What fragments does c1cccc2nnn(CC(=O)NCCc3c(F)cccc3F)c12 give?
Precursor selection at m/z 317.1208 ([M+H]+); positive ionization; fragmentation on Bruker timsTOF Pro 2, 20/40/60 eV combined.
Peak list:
- TALL, over 30%: 141.051, 317.121
- MEDIUM, 5 to 30%: 101.039, 121.045, 127.036, 156.062, 170.078, 198.073
Ion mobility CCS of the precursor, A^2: 170.9
